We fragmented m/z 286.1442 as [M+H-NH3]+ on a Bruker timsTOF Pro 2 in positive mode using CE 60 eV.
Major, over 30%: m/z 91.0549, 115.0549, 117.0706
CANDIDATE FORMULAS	C17H22N2O3 (+1.4 ppm), C15H24F2N2S (+2.1 ppm), C14H26ClF3O (+3.5 ppm), C16H27ClO3 (-4.6 ppm), C12H22F4N2O2 (+5.7 ppm); 21 CHNOPSFCl formulas within 10 ppm
FORMULA	C17H22N2O3
GROUPS	amide, benzene ring
SMILES	NC(=O)C1(CNC(=O)C2(c3ccccc3)CC2)CCOCC1
